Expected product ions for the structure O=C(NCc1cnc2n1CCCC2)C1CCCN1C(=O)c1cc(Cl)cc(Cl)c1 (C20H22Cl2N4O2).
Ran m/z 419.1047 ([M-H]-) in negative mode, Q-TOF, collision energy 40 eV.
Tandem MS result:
dominant (>30%): 245.106 / 187.050
intermediate (5-30%): 213.067 [C12H9N2O2-] / 206.039 [C11H9ClNO-] / 144.962 [C6H3Cl2-] / 322.052 / 272.108 / 242.017 [C11H10Cl2NO-] / 273.108 / 242.012
minor (<5%): 144.969
Ion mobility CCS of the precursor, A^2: 200.8
